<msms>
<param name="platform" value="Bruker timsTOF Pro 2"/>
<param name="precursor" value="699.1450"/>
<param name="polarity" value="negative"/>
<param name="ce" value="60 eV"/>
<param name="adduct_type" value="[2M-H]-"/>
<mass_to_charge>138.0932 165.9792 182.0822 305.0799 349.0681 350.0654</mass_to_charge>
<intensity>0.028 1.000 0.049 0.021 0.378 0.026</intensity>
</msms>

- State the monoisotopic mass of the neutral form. 350.0759
- What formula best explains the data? C16H18N2O3S2
- Suggested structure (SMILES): O=C(O)CCC1CCCCN1C(=O)c1cnc(-c2ccsc2)s1
